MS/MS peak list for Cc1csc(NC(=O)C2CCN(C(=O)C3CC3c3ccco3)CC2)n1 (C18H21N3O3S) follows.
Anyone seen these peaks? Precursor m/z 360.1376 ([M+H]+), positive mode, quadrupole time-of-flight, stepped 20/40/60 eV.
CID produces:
Large (30-100%): 77.039,79.054,107.049,112.076,115.033,135.044,360.137.
CCS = 177.8
